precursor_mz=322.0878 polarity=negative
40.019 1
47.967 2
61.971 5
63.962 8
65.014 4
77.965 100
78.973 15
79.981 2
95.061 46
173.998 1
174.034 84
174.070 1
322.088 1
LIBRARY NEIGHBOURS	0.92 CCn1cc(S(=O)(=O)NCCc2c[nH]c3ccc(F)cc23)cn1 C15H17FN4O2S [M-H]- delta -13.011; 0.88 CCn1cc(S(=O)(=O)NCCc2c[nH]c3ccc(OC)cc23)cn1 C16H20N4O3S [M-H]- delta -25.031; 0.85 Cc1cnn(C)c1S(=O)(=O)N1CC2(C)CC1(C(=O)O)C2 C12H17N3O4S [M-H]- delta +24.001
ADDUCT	[M-H]-
NEUTRAL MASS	323.0940
FORMULA	C14H17N3O4S
FRAGMENTS	174.034 C5H8N3O2S-, 95.061 C5H7N2-, 78.973 HNO2S-, 77.965 NO2S-, 63.962 O2S-
GROUPS	carboxylic acid; sulfonamide; benzene ring; pyrazole
SMILES	Cc1c(S(=O)(=O)NCC(C(=O)O)c2ccccc2)cnn1C
INSTRUMENT	Orbitrap ID-X, MSn scans merged into one pseudo-MS2
COLLISION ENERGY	NCE 15/20/40/60 merged
